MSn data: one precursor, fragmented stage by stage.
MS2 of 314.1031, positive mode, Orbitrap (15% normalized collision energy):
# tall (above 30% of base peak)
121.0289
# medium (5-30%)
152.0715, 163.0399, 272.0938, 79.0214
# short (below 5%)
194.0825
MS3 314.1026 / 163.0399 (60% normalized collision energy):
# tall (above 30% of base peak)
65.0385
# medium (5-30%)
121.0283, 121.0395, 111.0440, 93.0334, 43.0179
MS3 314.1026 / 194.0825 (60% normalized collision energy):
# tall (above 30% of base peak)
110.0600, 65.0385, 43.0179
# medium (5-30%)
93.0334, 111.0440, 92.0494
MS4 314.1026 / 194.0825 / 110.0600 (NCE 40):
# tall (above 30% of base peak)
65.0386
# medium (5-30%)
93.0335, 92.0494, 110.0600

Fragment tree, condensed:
C17H16NO5+, minus C8H9NO2 gives C9H7O3+
C17H16NO5+, minus C7H4O2 gives C10H12NO3+, minus C4H4O2 gives C6H8NO+
Adduct: [M+H]+
Formula: C17H15NO5
Name: Parcetasal
Smiles: CC(=O)Nc1ccc(OC2(C)OC(=O)c3ccccc3O2)cc1
